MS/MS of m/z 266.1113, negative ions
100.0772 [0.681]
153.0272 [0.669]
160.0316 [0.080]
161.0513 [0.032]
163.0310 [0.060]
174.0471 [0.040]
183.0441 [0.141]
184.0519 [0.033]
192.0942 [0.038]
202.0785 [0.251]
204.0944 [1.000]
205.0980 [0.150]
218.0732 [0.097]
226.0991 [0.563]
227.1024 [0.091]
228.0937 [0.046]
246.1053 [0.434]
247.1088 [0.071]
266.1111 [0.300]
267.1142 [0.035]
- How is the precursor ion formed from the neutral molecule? [M-H]-
- What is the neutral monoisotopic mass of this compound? 267.1183
- Which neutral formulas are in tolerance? C13H15F2N3O (+1.0 ppm), C9H22N3O2PS (+5.8 ppm), C12H20ClF2NO (-5.9 ppm), C8H18FN5O2S (+7.7 ppm), C7H18ClN7O2 (-9.3 ppm); 14 CHNOPSFCl formulas within 10 ppm
- Chemical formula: C13H15F2N3O
- Assign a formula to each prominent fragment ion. 246.1053 C13H13FN3O-; 226.0991 C13H12N3O-; 218.0732 C11H9FN3O-; 204.0944 C11H11FN3-; 202.0785 C11H9FN3-; 183.0441 C10H5N3O-; 153.0272 C7H3F2N2-; 100.0772 C5H10NO-
- What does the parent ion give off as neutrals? FH (hydrogen fluoride) to 246.1053
- Which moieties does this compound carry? amide, aniline nitrogen, nitrile, benzene ring, aryl fluoride
- Report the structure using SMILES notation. CCCNC(=O)CCNc1c(F)cc(C#N)cc1F
- What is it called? 3-[(4-cyano-2,6-difluorophenyl)amino]-N-propylpropanamide
- Instrument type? Bruker timsTOF Pro 2
- Energy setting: 20 eV
- CCS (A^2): 158.5
